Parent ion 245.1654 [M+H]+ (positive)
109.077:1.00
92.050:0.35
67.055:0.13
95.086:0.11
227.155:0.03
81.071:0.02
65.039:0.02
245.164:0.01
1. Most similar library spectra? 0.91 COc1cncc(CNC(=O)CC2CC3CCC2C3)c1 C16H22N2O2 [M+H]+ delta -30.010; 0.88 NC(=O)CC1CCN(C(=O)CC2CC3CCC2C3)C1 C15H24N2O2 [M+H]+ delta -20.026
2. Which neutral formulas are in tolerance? C15H20N2O (+2.3 ppm), C12H21FN2O2 (-2.4 ppm), C14H25ClO (-5.2 ppm), C8H17FN8 (+8.6 ppm); 6 CHNOPSFCl formulas within 10 ppm
3. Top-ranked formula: C15H20N2O
4. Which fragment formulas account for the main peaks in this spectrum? 227.155 C15H19N2+; 109.077 C6H9N2+; 95.086 C7H11+; 92.050 C6H6N+; 67.055 C5H7+
5. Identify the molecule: 2-{bicyclo[2.2.1]heptan-2-yl}-N-(3-methylpyridin-2-yl)acetamide
6. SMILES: Cc1cccnc1NC(=O)CC1CC2CCC1C2
7. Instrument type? Bruker timsTOF Pro 2
8. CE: 40 eV
9. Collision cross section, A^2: 160.8
